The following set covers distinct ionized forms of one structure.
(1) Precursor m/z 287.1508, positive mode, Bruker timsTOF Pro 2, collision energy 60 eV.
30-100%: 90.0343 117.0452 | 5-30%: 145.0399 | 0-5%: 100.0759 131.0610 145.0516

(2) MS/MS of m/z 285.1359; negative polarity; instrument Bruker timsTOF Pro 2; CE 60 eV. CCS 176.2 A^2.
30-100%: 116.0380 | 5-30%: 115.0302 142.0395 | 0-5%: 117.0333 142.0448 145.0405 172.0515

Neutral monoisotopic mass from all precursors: 286.1435 from 287.1508 as [M+H]+; 286.1432 from 285.1359 as [M-H]-.
1. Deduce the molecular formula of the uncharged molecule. C15H18N4O2
2. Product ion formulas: from the [M+H]+ precursor, 145.0399 C8H5N2O+; 117.0452 C7H5N2+; 100.0759 C5H10NO+
3. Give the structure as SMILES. O=C(c1ccc2[nH]cnc2c1)N1CC(N2CCOCC2)C1
